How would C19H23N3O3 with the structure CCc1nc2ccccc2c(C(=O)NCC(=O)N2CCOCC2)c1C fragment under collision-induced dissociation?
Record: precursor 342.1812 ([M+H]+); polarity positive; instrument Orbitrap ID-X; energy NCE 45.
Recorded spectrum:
(69.0333 0.02), (170.0964 0.05), (171.1043 0.08), (198.0913 0.62), (227.1180 1.00)
